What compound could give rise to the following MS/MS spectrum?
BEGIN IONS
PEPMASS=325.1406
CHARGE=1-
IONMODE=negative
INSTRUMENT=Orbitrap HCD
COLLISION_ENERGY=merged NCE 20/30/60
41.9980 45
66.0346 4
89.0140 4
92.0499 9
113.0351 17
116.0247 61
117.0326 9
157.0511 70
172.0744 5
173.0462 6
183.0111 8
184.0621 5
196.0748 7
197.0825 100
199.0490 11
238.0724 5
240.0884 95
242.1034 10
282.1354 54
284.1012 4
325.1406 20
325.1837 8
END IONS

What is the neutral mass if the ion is [M-H]-? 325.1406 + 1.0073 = 326.1479 Da.
Entry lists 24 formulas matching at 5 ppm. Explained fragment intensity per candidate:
C11H19ClN10 -1.2 ppm, 55%
C12H23FN2O7 -3.2 ppm, 82%
C16H18N6O2 -3.8 ppm, 98%
The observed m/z 116.0247 matches C6H2N3-, which is contained in C16H18N6O2 and absent from C12H23FN2O7.
Looks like C16H18N6O2 is the answer: fragments fit, -3.8 ppm, RDBE 11.
Going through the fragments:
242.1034 C12H12N5O-, loss of C4H5NO
240.0884 C12H10N5O-, loss of C4H7NO
199.0490 C9H5N5O-, loss of C7H12NO
197.0825 C11H9N4-, loss of C5H8N2O2
173.0462 C8H5N4O-, loss of C8H12N2O
157.0511 C8H5N4-, loss of C8H12N2O2
117.0326 C6H3N3-, loss of C10H14N3O2
116.0247 C6H2N3-, loss of C10H15N3O2
41.9980 CNO-, loss of C15H17N5O; cyanate
Fragment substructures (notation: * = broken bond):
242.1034 *Cc1nnc2cc(-c3nc(C4CC4)no3)ccn12
240.0884 *Cc1nnc2cc(-c3nc(C4CC4)no3)ccn12
199.0490 *Cc1nnc2cc(-c3nc(*)no3)ccn12
173.0462 *NC(=O)Cc1nnc2cc(*)ccn12
The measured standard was 2-[7-(3-CYCLOPROPYL-1,2,4-OXADIAZOL-5-YL)-[1,2,4]TRIAZOLO[4,3-A]PYRIDIN-3-YL]-N-(PROPAN-2-YL)ACETAMIDE (C16H18N6O2), SMILES CC(C)NC(=O)Cc1nnc2cc(-c3nc(C4CC4)no3)ccn12.
